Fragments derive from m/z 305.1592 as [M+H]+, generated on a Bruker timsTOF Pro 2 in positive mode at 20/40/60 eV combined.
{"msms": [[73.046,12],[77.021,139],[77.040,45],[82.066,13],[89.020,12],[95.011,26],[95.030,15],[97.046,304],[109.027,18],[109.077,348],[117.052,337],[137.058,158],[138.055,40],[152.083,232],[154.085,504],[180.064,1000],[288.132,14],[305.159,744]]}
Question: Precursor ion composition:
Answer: C13H20F3N4O+
Question: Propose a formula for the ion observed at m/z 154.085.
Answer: C6H11F3N+
Question: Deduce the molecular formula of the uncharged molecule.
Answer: C13H19F3N4O
Question: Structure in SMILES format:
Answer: Cn1cc(CCNC(=O)N2CCCC(C(F)(F)F)C2)cn1
